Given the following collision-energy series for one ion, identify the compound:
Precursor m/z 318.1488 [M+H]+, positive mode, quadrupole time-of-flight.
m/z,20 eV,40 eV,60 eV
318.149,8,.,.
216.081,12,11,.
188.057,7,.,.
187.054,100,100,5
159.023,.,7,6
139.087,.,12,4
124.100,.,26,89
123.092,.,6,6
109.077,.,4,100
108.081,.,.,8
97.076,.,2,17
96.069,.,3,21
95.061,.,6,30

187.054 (C7H11N2O2S+) dominates at low energy and 109.077 (C6H9N2+) at high energy.
{"formula": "C13H23N3O4S", "smiles": "CCOC(=O)C(C)CNS(=O)(=O)c1c(C)nn(CC)c1C"}
